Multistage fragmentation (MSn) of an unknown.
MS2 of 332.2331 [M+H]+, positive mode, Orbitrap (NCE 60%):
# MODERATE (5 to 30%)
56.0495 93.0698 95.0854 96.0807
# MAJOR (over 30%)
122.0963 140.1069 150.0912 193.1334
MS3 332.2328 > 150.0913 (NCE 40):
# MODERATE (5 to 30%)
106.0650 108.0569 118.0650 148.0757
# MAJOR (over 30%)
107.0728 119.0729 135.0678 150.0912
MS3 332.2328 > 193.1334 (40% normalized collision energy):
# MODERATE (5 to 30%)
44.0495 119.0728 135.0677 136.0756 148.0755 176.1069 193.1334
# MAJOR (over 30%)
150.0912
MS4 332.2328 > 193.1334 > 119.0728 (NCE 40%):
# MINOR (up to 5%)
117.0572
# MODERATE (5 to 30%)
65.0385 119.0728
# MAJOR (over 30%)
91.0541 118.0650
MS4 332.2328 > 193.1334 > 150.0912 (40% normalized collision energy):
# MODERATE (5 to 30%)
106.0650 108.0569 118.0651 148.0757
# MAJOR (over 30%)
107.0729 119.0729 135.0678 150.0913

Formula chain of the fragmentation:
C19H30N3O2+ -(C10H18N2O)-> C9H12NO+
C19H30N3O2+ -(C8H13NO)-> C11H17N2O+ -(C3H8NO)-> C8H9N+
C19H30N3O2+ -(C8H13NO)-> C11H17N2O+ -(C2H5N)-> C9H12NO+
formula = C19H29N3O2
smiles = C1CC(CCC(=O)N2CCN(c3cccc(OC)c3)CC2)CCN1
